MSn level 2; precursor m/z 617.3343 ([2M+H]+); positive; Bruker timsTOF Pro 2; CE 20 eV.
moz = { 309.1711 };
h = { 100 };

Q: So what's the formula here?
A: C18H20N4O
Q: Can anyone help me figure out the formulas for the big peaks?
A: 309.1711 C18H21N4O+
Q: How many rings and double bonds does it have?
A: 11
